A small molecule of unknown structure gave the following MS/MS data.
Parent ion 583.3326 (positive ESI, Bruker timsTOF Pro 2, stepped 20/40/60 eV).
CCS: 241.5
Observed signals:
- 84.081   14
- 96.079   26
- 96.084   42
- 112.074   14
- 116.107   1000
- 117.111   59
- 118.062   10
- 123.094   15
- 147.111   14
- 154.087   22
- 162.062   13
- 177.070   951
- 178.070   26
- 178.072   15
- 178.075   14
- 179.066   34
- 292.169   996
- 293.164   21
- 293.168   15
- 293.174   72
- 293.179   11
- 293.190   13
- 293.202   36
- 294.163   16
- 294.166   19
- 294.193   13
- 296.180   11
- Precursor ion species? [2M+H]+
- Which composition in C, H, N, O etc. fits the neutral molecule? C12H25N3O3S
- Structure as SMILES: C(N)C1CCCCN1S(=O)(=O)N1CC(C)OCC1C
